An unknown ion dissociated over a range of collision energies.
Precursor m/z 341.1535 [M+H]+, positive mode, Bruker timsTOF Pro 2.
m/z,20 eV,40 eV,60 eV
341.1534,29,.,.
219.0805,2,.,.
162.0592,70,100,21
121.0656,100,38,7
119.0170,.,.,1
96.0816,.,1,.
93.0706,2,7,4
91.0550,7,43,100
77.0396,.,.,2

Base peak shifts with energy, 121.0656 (C8H9O+) first, then 91.0550 (C7H7+) at the top of the ramp.
1. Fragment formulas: 162.0592 C6H12NO2S+, 121.0656 C8H9O+, 91.0550 C7H7+
2. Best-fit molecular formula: C16H24N2O4S
3. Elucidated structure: COc1ccccc1CN(C)C(=O)CN(C)C1CCS(=O)(=O)C1
